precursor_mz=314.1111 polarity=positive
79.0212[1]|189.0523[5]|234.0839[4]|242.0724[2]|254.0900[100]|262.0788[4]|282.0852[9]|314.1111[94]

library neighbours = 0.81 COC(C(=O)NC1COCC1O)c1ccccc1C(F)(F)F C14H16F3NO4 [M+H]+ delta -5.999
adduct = [M+H]+
neutral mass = 313.1038
formula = C14H14F3N3O2
precursor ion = C14H15F3N3O2+
rdbe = 8
smiles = COC(C(=O)Nc1cnn(C)c1)c1ccccc1C(F)(F)F
instrument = Orbitrap ID-X
collision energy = NCE 20%
